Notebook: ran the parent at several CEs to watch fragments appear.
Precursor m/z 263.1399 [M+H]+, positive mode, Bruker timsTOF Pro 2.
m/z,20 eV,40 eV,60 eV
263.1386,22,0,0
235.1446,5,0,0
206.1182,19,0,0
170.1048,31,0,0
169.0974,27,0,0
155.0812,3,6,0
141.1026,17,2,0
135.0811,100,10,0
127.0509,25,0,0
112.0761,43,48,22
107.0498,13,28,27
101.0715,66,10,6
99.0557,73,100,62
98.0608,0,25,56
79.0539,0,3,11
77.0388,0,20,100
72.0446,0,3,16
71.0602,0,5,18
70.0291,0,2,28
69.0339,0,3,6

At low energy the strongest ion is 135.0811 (C9H11O+), but at high energy 77.0388 (C6H5+) outgrows it.
Major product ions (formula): 206.1182 C12H16NO2+, 170.1048 C8H14N2O2+, 169.0974 C8H13N2O2+, 141.1026 C7H13N2O+, 135.0811 C9H11O+, 127.0509 C5H7N2O2+, 112.0761 C6H10NO+, 107.0498 C7H7O+
Best-fit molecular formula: C14H18N2O3
Q: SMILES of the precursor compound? CCC(Oc1ccccc1)C(=O)N1CCNC(=O)C1
